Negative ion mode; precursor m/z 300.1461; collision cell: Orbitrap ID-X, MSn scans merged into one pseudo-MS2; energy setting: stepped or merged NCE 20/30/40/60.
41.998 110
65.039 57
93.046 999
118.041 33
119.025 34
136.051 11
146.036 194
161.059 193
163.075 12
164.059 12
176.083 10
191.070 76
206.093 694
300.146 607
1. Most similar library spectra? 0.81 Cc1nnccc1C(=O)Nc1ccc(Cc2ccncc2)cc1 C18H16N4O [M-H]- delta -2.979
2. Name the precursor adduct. [M-H]-
3. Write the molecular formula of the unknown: C15H19N5O2
4. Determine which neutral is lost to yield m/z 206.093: C5H6N2
5. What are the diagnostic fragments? 41.998 = cyanate
6. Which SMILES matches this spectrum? Cc1nnccc1C(=O)NCC1(c2cnn(C)c2)CCCO1
